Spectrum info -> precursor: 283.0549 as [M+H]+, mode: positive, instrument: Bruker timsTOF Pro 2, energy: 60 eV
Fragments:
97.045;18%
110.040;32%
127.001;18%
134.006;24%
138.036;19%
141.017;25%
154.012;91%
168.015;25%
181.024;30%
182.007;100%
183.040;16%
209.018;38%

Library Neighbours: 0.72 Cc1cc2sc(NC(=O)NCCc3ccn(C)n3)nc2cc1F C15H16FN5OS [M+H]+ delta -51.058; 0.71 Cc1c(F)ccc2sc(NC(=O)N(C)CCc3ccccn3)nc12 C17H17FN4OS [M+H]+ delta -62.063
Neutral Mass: 282.0474
Formula: C12H11FN2O3S
Fragments: 209.018 C9H6FN2OS+; 183.040 C8H8FN2S+; 181.024 C8H6FN2S+; 154.012 C7H5FNS+
Smiles: Cc1c(F)ccc2sc(NC(=O)C(C)C(=O)O)nc12
